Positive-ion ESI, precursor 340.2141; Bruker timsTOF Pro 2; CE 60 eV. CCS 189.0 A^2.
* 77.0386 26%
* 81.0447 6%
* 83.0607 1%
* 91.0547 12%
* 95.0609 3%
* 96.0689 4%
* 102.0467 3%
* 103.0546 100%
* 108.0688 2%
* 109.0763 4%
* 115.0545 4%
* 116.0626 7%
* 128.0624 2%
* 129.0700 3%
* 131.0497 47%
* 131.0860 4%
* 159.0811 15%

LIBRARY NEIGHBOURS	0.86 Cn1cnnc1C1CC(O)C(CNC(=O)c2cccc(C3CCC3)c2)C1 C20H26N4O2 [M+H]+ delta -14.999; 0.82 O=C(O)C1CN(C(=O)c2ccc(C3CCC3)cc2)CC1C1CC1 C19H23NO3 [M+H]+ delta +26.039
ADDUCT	[M+H]+
CANDIDATE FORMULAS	C19H25N5O (+2.7 ppm), C15H33NO5S (-3.3 ppm), C16H29N5OS (-7.2 ppm); 21 CHNOPSFCl formulas within 10 ppm
FORMULA	C19H25N5O
FRAGMENTS	159.0811 C11H11O+; 131.0497 C9H7O+; 103.0546 C8H7+; 91.0547 C7H7+; 77.0386 C6H5+
SMILES	CN(C)C1CN(C(=O)c2cccc(C3CCC3)c2)CC1n1ccnn1
